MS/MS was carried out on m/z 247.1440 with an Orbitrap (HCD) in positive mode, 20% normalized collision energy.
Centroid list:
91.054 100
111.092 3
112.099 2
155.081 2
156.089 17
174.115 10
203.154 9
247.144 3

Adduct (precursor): [M+H]+. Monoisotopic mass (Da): 246.1368. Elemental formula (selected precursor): C14H19N2O2+. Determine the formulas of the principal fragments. 203.154 C13H19N2+, 174.115 C11H14N2+, 156.089 C7H12N2O2+, 91.054 C7H7+. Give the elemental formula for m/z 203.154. C13H19N2+. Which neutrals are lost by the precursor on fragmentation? CO2 (carbon dioxide) to 203.154. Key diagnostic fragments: 91.054 = benzyl/tropylium. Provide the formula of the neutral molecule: C14H18N2O2. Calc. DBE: 7. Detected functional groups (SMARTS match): secondary amine, carbamate, benzene ring, piperazine. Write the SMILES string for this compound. C12(CC1)CN(C(=O)OCc1ccccc1)CCN2.
